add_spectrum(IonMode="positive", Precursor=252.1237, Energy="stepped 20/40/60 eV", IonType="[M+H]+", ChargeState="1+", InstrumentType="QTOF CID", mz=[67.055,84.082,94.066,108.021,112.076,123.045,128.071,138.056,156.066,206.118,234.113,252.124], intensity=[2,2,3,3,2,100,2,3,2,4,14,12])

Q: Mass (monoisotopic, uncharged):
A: 251.1158
Q: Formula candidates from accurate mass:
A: C10H18FNO5 (-1.9 ppm), C13H17NO4 (+2.7 ppm), C11H14FN5O (-7.2 ppm); 10 CHNOPSFCl formulas within 10 ppm
Q: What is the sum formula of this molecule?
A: C13H17NO4
Q: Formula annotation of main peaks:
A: 234.113 C13H16NO3+; 206.118 C12H16NO2+; 138.056 C7H8NO2+; 123.045 C7H7O2+
Q: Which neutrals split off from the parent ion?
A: H2O (water) to 234.113, CH2O2 (formic acid (or H2O + CO)) to 206.118
Q: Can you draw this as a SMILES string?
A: c1(CC)ccc(C(=O)N2CCCC(C(=O)O)C2)o1
